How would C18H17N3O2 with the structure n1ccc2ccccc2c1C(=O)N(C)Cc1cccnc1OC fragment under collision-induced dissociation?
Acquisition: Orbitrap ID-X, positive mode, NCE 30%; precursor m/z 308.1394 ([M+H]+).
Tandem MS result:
[(94.0648 0.077) C6H8N+, (110.0597 0.276) C6H8NO+, (122.0597 1.000) C7H8NO+, (149.0594 0.025)]
